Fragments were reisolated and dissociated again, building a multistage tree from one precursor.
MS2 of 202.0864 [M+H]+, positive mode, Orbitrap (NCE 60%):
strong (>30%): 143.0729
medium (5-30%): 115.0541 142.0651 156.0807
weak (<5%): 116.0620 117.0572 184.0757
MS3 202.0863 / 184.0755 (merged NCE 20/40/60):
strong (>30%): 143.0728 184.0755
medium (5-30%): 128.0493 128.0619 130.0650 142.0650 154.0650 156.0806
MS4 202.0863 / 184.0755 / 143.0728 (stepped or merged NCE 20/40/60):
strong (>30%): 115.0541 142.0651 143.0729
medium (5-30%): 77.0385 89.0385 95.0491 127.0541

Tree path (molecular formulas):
C12H12NO2+, minus H2O gives C12H10NO+, minus C2HO gives C10H9N+
So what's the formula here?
C12H11NO2
Name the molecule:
3-(QUINOLIN-3-YL)PROPANOIC ACID
Compound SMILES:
O=C(O)CCc1cnc2ccccc2c1
